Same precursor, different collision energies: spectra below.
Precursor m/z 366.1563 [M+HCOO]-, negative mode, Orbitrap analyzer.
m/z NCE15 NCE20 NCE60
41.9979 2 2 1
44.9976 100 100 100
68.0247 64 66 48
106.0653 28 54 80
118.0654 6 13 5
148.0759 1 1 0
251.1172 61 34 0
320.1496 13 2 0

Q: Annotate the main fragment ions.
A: 320.1496 C18H18N5O-, 251.1172 C16H15N2O-, 118.0654 C8H8N-, 68.0247 C2H2N3-
Q: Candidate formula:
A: C18H19N5O
Q: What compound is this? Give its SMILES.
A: O=C(Nc1cccc(C)c1)NC(Cn1nccn1)c1ccccc1
